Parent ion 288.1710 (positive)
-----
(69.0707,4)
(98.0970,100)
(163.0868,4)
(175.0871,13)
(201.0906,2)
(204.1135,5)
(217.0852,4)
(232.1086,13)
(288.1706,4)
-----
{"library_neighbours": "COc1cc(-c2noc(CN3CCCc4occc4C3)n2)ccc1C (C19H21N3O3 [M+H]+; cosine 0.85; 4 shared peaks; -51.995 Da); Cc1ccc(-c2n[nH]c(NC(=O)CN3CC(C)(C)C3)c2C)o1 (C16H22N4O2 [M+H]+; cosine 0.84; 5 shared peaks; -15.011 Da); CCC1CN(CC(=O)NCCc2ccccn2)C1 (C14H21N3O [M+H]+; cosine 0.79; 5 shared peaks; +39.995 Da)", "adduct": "[M+H]+", "neutral_mass": "287.1634", "formula": "C16H21N3O2", "groups": "methoxy; tertiary amine; benzene ring", "smiles": "CCC1CCN1Cc1nc(-c2ccc(C)c(OC)c2)no1", "name": "5-[(2-ethylazetidin-1-yl)methyl]-3-(3-methoxy-4-methylphenyl)-1,2,4-oxadiazole", "instrument": "Bruker timsTOF Pro 2", "collision_energy": "20 eV", "ccs": "178.6"}
